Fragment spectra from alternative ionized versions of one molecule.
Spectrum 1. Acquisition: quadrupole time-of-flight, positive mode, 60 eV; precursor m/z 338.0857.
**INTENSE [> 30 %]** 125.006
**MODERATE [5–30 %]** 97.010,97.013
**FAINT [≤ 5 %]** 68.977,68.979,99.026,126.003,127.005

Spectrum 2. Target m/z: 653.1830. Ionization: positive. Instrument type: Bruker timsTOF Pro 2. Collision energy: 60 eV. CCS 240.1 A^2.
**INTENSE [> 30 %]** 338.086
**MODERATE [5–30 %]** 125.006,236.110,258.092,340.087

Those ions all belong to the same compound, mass 315.0965 from 338.0857 as [M+Na]+, 315.0969 from 653.1830 as [2M+Na]+.
formula	C14H21NO3S2
fragments	from the [2M+Na]+ precursor, 338.086 C14H21NNaO3S2+, 258.092 C13H17NNaOS+, 236.110 C13H18NOS+, 125.006 C6H5OS+
smiles	Cc1cscc1C(=O)N(C)C1CCCCC1S(C)(=O)=O
